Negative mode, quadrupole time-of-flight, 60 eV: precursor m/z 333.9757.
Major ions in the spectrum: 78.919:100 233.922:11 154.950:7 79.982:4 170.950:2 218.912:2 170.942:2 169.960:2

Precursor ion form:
[M-H]-
Based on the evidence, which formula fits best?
C11H14BrNO4S
Which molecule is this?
2-(4-bromobenzenesulfonamido)-3-methylbutanoic acid
Any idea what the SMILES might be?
CC(C)C(NS(=O)(=O)c1ccc(Br)cc1)C(=O)O
